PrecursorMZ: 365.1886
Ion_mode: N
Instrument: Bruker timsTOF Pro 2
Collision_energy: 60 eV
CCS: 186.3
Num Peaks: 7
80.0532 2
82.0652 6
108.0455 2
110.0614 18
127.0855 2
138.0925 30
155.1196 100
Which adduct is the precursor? [M+HCOO]-
Neutral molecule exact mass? 320.1900
Exercise: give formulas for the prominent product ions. 155.1196 C8H15N2O-; 138.0925 C8H12NO-; 110.0614 C6H8NO-; 82.0652 C5H8N-
What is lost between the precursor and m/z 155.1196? C11H11FO3
What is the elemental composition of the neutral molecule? C18H25FN2O2
How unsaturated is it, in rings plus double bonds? 7
Give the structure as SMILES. CCNC(=O)C1(NC(=O)CC(C)c2cccc(F)c2)CCCC1
